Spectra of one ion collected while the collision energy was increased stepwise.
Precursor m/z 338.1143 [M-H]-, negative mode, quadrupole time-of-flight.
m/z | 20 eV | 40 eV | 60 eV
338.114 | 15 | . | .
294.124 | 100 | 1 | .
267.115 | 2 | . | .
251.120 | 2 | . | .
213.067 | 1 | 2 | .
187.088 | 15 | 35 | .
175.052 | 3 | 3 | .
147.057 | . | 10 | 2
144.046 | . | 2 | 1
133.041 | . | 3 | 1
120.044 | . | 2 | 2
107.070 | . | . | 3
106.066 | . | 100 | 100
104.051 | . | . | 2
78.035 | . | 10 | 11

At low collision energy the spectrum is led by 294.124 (C17H16N3O2-); at high energy, 106.066 (C7H8N-) takes over.
FRAGMENTS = 294.124 C17H16N3O2-; 187.088 C11H11N2O-; 147.057 C8H7N2O-; 106.066 C7H8N-; 78.035 C5H4N-
FORMULA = C18H17N3O4
SMILES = Cc1ccc(N2CCC(NC(=O)c3ccc(C(=O)O)nc3)C2=O)cc1
